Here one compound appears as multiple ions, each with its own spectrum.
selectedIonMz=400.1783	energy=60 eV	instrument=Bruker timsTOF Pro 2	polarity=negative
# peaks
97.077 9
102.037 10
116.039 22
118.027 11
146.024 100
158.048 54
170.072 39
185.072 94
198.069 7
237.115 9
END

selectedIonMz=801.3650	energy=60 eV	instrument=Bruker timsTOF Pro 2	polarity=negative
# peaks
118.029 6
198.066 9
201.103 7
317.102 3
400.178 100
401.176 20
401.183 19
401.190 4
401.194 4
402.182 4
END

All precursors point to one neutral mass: 401.1856 from 400.1783 as [M-H]-; 401.1861 from 801.3650 as [2M-H]-.
1. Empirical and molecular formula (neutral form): C23H23N5O2
2. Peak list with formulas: from the [M-H]- precursor, 198.069 C11H8N3O-; 116.039 C7H4N2-; 102.037 C7H4N-; 97.077 C5H9N2-
3. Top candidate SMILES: Cn1ccnc1-c1cccc(NC(=O)c2ccccc2-c2nc(C(C)(C)C)no2)c1
